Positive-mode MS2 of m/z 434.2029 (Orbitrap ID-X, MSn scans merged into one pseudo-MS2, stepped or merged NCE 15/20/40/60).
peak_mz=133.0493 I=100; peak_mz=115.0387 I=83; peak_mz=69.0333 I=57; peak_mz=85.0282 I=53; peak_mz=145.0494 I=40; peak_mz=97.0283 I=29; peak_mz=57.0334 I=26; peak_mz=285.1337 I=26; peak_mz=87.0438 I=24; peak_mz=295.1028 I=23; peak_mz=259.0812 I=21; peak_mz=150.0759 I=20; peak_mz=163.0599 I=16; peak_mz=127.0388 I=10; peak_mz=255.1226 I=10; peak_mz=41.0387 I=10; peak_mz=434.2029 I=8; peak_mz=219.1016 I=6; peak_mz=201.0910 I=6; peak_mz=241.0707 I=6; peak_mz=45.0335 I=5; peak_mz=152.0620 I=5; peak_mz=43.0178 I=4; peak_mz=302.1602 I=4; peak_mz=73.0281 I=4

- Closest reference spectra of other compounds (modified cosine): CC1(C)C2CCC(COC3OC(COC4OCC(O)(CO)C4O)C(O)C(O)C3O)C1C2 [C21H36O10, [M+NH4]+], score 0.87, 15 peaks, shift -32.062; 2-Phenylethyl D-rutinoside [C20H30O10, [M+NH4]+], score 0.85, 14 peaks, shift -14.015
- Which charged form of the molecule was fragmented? [M+NH4]+
- Formulas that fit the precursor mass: C16H20F4N8O (-1.3 ppm), C19H32Cl2F2O3 (-1.4 ppm), C19H28O10 (+2.0 ppm), C11H23F3N10O2S (+3.0 ppm), C14H29ClN4O8 (+4.0 ppm); 68 CHNOPSFCl formulas within 5 ppm
- So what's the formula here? C19H28O10
- RDBE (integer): 6
- What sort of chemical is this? Organooxygen compounds / Carbohydrates and carbohydrate conjugates
- Predicted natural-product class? Shikimates and Phenylpropanoids / Phenylethanoids (C6-C2)
- Output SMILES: O1CC(O)(CO)C(O)C1OCC1OC(OCCc2ccccc2)C(O)C(O)C1O
- Known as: Icariside D1
- Known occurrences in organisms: Atractylodes lancea, Atractylodes japonica and others
